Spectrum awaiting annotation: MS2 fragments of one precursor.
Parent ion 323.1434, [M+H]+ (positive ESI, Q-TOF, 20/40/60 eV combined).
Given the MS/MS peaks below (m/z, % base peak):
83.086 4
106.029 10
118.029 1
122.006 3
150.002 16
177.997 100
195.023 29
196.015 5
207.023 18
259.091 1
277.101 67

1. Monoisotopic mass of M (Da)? 322.1351
2. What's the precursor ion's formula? C16H23N2O3S+
3. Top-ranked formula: C16H22N2O3S
4. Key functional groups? amide, furan, thiazole
5. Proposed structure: n1c(C(=O)NCCC(OCC)C(C)C)csc1-c1ccoc1
